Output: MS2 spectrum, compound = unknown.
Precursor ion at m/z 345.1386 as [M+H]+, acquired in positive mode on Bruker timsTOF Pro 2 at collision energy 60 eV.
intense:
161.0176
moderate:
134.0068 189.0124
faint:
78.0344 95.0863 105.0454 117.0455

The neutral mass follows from [M+H]+ as 345.1386 - 1.0073 = 344.1313 Da.
There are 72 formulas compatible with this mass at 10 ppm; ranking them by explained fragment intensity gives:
C17H20N4O2S +1.8 ppm, 100%
C12H21ClN8S +4.3 ppm, 100%
C14H18F2N4O4 +5.0 ppm, 100%
Candidates C17H20N4O2S and C12H21ClN8S explain the spectrum equally; C17H20N4O2S is correct (+1.8 ppm, RDBE 10).
Working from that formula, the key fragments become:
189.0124 C9H5N2OS+, loss of C8H16N2O
161.0176 C8H5N2S+, loss of C9H16N2O2
78.0344 C5H4N+, loss of C12H17N3O2S
Which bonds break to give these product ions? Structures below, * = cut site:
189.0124 *C(=O)c1cnc(-c2ccccn2)s1
161.0176 *c1cnc(-c2ccccn2)s1
78.0344 *c1ccccn1
Conclusion: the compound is NC(=O)CCC1CCCN(C(=O)c2cnc(-c3ccccn3)s2)C1, formula C17H20N4O2S.
